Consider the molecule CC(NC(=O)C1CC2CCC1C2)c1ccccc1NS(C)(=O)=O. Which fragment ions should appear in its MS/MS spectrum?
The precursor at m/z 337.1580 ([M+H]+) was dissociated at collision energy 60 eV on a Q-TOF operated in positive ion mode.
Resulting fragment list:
**HIGH** 95.0863 [C7H11+], 118.0657 [C8H8N+], 119.0735 [C8H9N+]
**MID** 91.0550 [C7H7+], 104.0500 [C7H6N+], 117.0579 [C8H7N+]
**LOW** 93.0702 [C7H9+], 140.1077 [C8H14NO+]
